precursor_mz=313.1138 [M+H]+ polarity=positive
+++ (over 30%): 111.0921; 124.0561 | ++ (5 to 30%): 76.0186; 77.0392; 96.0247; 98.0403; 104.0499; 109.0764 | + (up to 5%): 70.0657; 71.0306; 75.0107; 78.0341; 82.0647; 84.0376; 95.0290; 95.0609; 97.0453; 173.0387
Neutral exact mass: 312.1056
Which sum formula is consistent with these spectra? C13H17FN4O2S
RDB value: 7
Assigned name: N-[1-(3-fluoropyridin-2-yl)ethyl]-1,3,5-trimethyl-1H-pyrazole-4-sulfonamide
2D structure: Cc1nn(C)c(C)c1S(=O)(=O)NC(C)c1ncccc1F
Instrument: Bruker timsTOF Pro 2
Collision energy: 60 eV
CCS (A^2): 167.7
